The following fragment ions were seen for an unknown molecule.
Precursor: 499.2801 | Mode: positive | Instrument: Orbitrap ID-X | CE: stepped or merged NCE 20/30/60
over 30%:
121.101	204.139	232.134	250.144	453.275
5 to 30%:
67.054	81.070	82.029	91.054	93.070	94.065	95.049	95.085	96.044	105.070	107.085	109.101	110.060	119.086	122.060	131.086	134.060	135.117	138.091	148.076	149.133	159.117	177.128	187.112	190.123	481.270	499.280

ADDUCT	[M+H]+
FORMULA	C28H38N2O6
RDBE	11
SMILES	CC1=CC(C)CC(C)C(Cc2cnco2)OC(=O)C(C)=CC(C)CC(C)C(Cc2cnco2)OC1=O
NAME	FW-04-806
MAIN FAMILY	Streptomycetaceae
